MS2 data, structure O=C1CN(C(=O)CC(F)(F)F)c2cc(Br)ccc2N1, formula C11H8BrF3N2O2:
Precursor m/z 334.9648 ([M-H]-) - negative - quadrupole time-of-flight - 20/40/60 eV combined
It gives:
{"mz": [224.967,108.990,334.964,78.918,314.959,222.951,246.951,194.956,145.040,294.952,274.947,248.966], "rel_int": [100.0,80.2,78.9,70.0,47.6,21.7,20.7,9.1,7.8,5.9,3.3,2.1], "annotation": ["C8H6BrN2O-","C3F3O-","C11H7BrF3N2O2-","Br-","C11H6BrF2N2O2-","C8H4BrN2O-","C10H4BrN2O-","C7H4BrN2-","C8H5N2O-","C11H5BrFN2O2-","C11H4BrN2O2-","C10H6BrN2O-"]}
